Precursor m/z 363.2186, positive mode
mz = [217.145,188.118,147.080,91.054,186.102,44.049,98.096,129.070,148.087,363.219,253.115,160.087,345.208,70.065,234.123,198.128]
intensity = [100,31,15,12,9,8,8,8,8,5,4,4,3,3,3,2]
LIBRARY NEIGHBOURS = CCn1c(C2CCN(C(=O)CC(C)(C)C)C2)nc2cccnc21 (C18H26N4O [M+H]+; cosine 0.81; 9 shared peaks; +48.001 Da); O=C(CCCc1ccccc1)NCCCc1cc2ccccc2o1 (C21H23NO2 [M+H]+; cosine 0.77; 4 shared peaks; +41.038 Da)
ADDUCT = [M+H]+
FORMULA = C22H26N4O
FRAGMENTS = 217.145 C12H17N4+; 188.118 C11H14N3+; 186.102 C11H12N3+; 147.080 C10H11O+; 129.070 C10H9+; 98.096 C6H12N+; 91.054 C7H7+; 44.049 C2H6N+
DIAGNOSTIC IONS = 91.054 = benzyl/tropylium, 70.065 = pyrrolinium (proline/pyrrolidine immonium)
SMILES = CCn1c(C2CCN(C(=O)CCCc3ccccc3)C2)nc2cccnc21
NAME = 1-(3-{3-ETHYL-3H-IMIDAZO[4,5-B]PYRIDIN-2-YL}PYRROLIDIN-1-YL)-4-PHENYLBUTAN-1-ONE
INSTRUMENT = Orbitrap ID-X
COLLISION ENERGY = NCE 45
